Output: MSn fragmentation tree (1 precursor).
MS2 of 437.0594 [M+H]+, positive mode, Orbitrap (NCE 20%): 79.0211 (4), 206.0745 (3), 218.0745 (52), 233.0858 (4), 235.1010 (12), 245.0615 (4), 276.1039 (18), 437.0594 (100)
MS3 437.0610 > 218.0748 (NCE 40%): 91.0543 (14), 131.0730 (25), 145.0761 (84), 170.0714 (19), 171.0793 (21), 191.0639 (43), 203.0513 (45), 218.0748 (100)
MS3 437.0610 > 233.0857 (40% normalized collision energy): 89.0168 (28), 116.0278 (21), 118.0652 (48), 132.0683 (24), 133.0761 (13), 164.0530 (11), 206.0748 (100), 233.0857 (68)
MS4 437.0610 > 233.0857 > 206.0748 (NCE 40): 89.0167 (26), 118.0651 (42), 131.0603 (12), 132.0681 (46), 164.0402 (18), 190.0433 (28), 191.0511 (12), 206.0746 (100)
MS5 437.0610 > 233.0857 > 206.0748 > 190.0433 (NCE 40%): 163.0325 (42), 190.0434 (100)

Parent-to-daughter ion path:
C19H19Cl2N4O2S+ -(C8H7Cl2NO2)-> C11H12N3S+
Q: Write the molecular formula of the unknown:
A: C19H18Cl2N4O2S
Q: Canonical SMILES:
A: CSc1nnc(CNC(=O)COc2ccc(Cl)cc2Cl)n1-c1cccc(C)c1
